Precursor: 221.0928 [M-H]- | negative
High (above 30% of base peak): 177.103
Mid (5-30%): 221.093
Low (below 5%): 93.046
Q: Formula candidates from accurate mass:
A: C9H16F2N2S (-0.7 ppm), C11H14N2O3 (-1.6 ppm), C6H15ClN6O (+2.2 ppm)
Q: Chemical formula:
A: C11H14N2O3
Q: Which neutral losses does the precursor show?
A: CO2 (carbon dioxide) to 177.103
Q: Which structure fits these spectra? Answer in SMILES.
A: CC(C)(C)C(=O)Nc1ccncc1C(=O)O
Q: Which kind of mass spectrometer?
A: Orbitrap ID-X
Q: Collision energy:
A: 30% (normalized)
